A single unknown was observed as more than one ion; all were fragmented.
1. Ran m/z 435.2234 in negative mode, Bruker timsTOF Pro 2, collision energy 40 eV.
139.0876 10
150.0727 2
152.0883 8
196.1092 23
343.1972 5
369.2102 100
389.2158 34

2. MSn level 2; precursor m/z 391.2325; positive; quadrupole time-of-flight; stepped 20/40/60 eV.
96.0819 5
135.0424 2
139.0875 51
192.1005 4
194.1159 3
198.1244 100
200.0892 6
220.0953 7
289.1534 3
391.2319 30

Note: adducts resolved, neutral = 390.2252 from 435.2234 as [M+HCOO]-, 390.2252 from 391.2325 as [M+H]+.
{"formula": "C18H29F3N4O2", "fragments": "from the [M+H]+ precursor, 220.0953 C10H13F3NO+; 198.1244 C9H16N3O2+; 194.1159 C9H15F3N+; 192.1005 C9H13F3N+; 96.0819 C6H10N+", "smiles": "CNC(=O)CN1CCC(NC(=O)N2CCC(C(F)(F)F)C3(CCC3)C2)CC1"}
